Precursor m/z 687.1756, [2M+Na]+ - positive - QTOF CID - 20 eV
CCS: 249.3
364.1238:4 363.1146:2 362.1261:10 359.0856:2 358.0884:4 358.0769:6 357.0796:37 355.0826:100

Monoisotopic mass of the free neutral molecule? 332.0928
Which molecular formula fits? C17H17ClN2O3
Precursor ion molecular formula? C34H34Cl2N4NaO6+
